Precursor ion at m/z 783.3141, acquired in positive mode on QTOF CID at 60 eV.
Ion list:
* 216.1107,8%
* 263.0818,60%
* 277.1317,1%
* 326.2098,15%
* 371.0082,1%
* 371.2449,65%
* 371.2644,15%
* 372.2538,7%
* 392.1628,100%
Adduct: [2M+H]+
Formula: C22H21N3O4
Smiles: Cc1ccc(-c2nnc(-c3ccc(C(=O)N4CCCCC4C(=O)O)cc3)o2)cc1
